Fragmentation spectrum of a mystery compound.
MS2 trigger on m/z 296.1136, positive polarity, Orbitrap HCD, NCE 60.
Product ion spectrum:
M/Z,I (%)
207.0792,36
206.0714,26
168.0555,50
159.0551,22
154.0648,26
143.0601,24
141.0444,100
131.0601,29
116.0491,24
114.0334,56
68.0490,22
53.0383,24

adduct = [M+H]+
formula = C15H13N5O2
smiles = COCC#CCn1cnc2c(nnn2-c2ccccc2)c1=O
